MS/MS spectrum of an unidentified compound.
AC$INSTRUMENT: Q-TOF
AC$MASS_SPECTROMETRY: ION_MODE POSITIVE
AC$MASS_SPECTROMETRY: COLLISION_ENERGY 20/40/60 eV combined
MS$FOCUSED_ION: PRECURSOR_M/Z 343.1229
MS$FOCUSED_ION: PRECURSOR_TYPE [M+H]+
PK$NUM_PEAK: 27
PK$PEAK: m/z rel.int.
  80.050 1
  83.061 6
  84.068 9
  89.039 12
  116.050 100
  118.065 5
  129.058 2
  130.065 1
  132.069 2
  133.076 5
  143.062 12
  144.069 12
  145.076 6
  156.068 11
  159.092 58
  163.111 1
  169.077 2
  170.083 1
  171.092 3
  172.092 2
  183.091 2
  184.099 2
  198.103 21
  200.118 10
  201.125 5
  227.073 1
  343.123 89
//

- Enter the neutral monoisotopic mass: 342.1150
- What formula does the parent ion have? C17H19N4O2S+
- Determine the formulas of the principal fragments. 200.118 C12H14N3+; 198.103 C12H12N3+; 159.092 C10H11N2+; 156.068 C10H8N2+; 144.069 C9H8N2+; 143.062 C9H7N2+; 116.050 C8H6N+; 89.039 C7H5+
- Which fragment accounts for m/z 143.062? C9H7N2+
- Determine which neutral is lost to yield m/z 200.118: C5H5NO2S
- Molecular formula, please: C17H18N4O2S
- RDBE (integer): 11
- Substructures: tertiary amine, nitrile, sulfonamide, benzene ring, pyridine, piperazine
- Structure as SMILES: N#Cc1ccccc1CN1CCN(S(=O)(=O)c2cccnc2)CC1
